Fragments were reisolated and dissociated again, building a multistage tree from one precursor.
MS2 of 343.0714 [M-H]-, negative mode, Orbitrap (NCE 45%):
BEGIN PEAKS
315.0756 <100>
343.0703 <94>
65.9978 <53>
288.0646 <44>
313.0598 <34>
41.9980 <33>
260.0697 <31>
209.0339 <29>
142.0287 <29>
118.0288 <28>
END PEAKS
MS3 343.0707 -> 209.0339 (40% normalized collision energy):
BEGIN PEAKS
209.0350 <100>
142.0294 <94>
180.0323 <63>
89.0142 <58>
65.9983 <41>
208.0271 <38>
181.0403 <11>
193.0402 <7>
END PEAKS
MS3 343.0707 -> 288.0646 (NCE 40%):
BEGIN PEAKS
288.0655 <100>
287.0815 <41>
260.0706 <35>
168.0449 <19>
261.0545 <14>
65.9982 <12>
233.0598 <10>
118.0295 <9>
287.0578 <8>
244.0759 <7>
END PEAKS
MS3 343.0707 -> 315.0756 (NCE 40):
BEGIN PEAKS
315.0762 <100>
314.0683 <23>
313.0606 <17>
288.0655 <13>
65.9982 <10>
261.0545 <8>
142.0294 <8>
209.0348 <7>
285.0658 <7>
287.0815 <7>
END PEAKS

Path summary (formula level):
C20H11N2O4- -(C2HNO)-> C18H10NO3-
C20H11N2O4- -(CO)-> C19H11N2O3-
Formula	C20H12N2O4
Smiles	C1Oc2ccc(-c3c4c([nH]c(=O)c3C#N)-c3ccccc3OC4)cc2O1
